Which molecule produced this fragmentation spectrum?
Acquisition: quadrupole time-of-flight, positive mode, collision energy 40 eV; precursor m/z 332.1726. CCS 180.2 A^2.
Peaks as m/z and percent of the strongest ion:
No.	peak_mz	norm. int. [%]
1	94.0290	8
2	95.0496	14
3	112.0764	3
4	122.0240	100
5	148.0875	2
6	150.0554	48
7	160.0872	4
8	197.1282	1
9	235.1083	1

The [M+H]+ assignment implies a neutral mass of 332.1726 - 1.0073 = 331.1653 Da.
Mass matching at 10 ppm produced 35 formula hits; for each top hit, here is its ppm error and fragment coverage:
C13H22FN5O4 -0.8 ppm, 98%
C16H21N5O3 +2.7 ppm, 100%
C11H22ClN9O +5.3 ppm, 98%
C10H22N9O2P +5.8 ppm, 100%
C11H19F2N9O -8.3 ppm, 99%
Tied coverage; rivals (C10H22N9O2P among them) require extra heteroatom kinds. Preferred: C16H21N5O3, +2.7 ppm, RDBE 9.
Major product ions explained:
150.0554 C8H8NO2+, loss of C8H14N4O
122.0240 C6H4NO2+, loss of C10H18N4O
94.0290 C5H4NO+, loss of C11H18N4O2
Interpreted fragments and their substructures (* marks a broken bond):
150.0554 *C(=O)c1ccc(OCC)nc1
122.0240 *Oc1ccc(C(*)=O)cn1
94.0290 *Oc1ccc(*)cn1
The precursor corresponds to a C16H21N5O3 species with structure CCOc1ccc(C(=O)N2CCOC(c3nncn3CC)C2)cn1.
